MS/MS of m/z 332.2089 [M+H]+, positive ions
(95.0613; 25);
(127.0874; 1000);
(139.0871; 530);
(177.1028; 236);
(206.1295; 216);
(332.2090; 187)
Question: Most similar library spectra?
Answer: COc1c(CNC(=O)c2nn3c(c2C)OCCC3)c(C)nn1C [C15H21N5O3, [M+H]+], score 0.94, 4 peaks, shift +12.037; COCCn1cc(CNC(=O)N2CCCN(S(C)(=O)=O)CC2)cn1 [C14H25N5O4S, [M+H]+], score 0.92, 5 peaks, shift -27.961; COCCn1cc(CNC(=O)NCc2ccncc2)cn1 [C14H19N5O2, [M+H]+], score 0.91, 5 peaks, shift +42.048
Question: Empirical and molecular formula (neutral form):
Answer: C17H25N5O2
Question: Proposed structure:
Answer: COCCn1cc(CNC(=O)c2cnn(C3CCCC3)c2C)cn1
Question: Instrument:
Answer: Bruker timsTOF Pro 2
Question: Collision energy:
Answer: 20 eV
Question: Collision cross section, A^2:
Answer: 193.7
